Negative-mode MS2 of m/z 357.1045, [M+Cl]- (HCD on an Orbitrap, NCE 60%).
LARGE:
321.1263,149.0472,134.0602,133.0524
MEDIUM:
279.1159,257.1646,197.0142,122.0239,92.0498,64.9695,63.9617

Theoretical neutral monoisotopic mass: 322.1351
Give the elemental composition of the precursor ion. C16H22ClN2O3S-
Main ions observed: 321.1263 C16H21N2O3S-
State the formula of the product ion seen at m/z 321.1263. C16H21N2O3S-
Neutral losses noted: ClH (hydrogen chloride) to 321.1263
What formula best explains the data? C16H22N2O3S
RDBE: 7
Contained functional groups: amide; sulfonamide; benzene ring
Output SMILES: CC(=O)Nc1ccc(S(=O)(=O)NCC2CC3CCC2C3)cc1
